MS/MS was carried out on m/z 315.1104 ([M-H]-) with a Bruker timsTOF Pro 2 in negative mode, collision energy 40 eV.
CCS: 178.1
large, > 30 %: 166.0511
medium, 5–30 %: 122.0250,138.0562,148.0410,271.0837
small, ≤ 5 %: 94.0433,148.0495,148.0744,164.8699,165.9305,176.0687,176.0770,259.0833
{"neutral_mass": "316.1172", "formula": "C15H16N4O4", "smiles": "CC(C(=O)Nc1cncnc1)N1C(=O)C2C3CCC(O3)C2C1=O"}
